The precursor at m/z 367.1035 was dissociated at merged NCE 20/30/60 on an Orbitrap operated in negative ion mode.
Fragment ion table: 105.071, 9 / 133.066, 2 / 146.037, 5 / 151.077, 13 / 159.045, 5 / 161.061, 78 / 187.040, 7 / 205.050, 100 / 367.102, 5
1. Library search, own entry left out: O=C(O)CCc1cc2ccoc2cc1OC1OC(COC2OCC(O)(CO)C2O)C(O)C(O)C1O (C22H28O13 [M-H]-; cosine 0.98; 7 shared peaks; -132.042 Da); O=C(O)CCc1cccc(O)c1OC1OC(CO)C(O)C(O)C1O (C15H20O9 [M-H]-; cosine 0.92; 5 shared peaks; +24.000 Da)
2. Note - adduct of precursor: [M-H]-
3. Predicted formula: C17H20O9
4. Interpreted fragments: 205.050 C11H9O4-; 187.040 C11H7O3-; 161.061 C10H9O2-; 159.045 C10H7O2-; 146.037 C9H6O2-; 105.071 C8H9-
5. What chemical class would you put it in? Organic oxygen compounds > Organooxygen compounds > Carbohydrates and carbohydrate conjugates
6. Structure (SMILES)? O=C(O)CCc1cc2ccoc2cc1OC1OC(CO)C(O)C(O)C1O
7. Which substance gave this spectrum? Cnidioside A
8. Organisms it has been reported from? Ruta graveolens
